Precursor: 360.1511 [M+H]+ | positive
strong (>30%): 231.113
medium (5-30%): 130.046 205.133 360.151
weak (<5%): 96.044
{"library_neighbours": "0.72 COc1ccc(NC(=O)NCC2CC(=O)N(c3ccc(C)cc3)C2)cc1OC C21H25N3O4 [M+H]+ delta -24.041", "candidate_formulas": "C14H20ClF2N7 (+0.4 ppm), C19H19F2N3O2 (-2.0 ppm), C14H28ClFNO4P (+2.7 ppm), C20H23FNO2P (-3.4 ppm), C12H24F2N3O5P (+4.6 ppm); 39 CHNOPSFCl formulas within 5 ppm", "formula": "C19H19F2N3O2", "precursor_ion": "C19H20F2N3O2+", "rdbe": "11", "smiles": "Cc1ccc(N2CC(CNC(=O)Nc3c(F)cccc3F)CC2=O)cc1", "instrument": "Orbitrap ID-X", "collision_energy": "NCE 20"}
